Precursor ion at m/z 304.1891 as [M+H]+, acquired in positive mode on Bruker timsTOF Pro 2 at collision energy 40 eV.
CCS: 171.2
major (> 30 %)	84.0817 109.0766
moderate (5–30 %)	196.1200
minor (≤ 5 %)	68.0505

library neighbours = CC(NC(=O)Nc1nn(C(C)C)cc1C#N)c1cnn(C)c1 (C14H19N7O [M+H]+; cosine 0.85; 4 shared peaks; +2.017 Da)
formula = C14H21N7O
diagnostic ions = 84.0817 = tetrahydropyridinium (piperidine type)
rdbe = 8
groups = amide; tertiary amine; piperidine; pyrazole
smiles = Cc1n[nH]c(C)c1CN1CCCC(n2cnc(C(N)=O)n2)C1
